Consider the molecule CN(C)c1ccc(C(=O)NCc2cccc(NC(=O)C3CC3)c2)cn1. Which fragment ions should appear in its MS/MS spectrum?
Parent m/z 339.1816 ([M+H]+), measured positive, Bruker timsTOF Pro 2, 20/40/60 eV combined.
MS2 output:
339.183	85
271.156	8
174.092	18
149.072	100
146.097	8
146.061	18
132.081	6
132.045	14
131.075	12
130.067	6
129.071	4
128.058	3
123.093	15
121.077	3
118.066	3
117.059	4
106.066	11
104.050	3
94.066	6
91.055	5
